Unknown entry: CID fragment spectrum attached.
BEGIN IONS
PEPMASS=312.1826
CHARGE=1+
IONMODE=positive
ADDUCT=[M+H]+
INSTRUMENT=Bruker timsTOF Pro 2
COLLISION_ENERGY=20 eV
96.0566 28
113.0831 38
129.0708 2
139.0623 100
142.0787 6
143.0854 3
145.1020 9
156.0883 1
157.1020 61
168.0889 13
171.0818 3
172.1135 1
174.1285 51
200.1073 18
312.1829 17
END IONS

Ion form [M+H]+; neutral M computed as 312.1826 - 1.0073 = 311.1753.
21 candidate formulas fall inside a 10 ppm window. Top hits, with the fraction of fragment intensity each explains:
C9H23ClFN9 +1.4 ppm, 83%
C14H22FN5O2 -1.4 ppm, 93%
C17H21N5O +2.3 ppm, 99%
C17H29NS2 +3.8 ppm, 52%
C14H25N5OS -8.5 ppm, 93%
Highest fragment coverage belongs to C17H21N5O, which deviates by +2.3 ppm and has RDBE 10.
Subformula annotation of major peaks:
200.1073 C13H14NO+, loss of C4H8N4
174.1285 C12H16N+, loss of C5H6N4O
168.0889 C6H10N5O+, loss of C11H12
157.1020 C12H13+, loss of C5H9N5O
145.1020 C11H13+, loss of C6H9N5O
142.0787 C11H10+, loss of C6H12N5O
139.0623 C5H7N4O+, loss of C12H15N
113.0831 C4H9N4+, loss of C13H13NO
96.0566 C4H6N3+, loss of C13H16N2O
Verdict: Cc1cccc(C2=CCN(C(=O)NCc3ncn(C)n3)CC2)c1 (formula C17H21N5O).
